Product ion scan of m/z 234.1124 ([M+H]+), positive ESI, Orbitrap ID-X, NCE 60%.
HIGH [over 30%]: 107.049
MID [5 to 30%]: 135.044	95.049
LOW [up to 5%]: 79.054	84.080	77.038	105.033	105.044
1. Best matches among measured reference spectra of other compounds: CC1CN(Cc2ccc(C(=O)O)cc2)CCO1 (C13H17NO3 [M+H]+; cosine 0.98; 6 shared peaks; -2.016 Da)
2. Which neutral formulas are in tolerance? C13H15NO3 (-0.3 ppm), C11H17F2NS (+0.6 ppm), C6H15N7OS (-3.2 ppm), C8H16ClN5O (+3.4 ppm), C7H16N5O2P (+4.1 ppm)
3. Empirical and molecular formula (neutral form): C13H15NO3
4. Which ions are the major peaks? 135.044 C8H7O2+, 107.049 C7H7O+, 95.049 C6H7O+, 84.080 C5H10N+, 79.054 C6H7+
5. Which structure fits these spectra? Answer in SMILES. O=C(O)c1ccc(CN2CCCCC2=O)cc1
